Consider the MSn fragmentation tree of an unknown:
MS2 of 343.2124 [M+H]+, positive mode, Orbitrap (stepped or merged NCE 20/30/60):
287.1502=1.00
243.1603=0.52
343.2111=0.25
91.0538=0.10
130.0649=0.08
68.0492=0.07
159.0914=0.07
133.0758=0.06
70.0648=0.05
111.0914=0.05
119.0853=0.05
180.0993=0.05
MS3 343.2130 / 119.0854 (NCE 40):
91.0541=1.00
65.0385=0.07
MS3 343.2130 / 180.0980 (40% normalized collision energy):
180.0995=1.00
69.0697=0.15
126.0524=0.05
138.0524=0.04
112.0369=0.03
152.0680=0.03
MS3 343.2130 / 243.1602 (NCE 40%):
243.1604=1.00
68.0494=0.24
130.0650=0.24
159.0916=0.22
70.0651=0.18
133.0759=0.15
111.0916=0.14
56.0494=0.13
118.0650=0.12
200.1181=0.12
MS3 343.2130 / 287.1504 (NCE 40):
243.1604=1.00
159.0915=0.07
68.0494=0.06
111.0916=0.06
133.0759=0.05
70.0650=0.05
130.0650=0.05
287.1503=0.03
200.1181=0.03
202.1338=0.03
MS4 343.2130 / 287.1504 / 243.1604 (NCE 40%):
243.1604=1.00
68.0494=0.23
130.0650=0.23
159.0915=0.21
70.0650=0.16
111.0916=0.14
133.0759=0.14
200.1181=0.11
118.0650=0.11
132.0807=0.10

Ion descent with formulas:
C19H27N4O2+, minus C5H8O2 gives C14H19N4+
C19H27N4O2+, minus C4H8 gives C15H19N4O2+, minus CO2 gives C14H19N4+
MolecularFormula: C19H26N4O2
Suggested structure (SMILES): Cc1cc(N2CCN(C(=O)OC(C)(C)C)CC2)n(-c2ccccc2)n1
